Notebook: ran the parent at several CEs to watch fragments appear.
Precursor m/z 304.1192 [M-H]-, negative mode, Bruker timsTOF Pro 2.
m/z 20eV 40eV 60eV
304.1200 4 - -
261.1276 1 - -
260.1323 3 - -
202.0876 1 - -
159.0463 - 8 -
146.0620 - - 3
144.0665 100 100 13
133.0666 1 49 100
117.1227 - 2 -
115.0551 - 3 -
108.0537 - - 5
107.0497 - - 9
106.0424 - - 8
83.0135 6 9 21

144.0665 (C6H10NO3-) is most intense at low collision energy but is overtaken by 133.0666 (C9H9O-) at high collision energy.
1. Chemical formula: C16H19NO5
2. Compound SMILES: O=C(O)CC1COCCN1C(=O)C1CCOc2ccccc21
3. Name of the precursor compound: 2-[4-(3,4-dihydro-2H-1-benzopyran-4-carbonyl)morpholin-3-yl]acetic acid
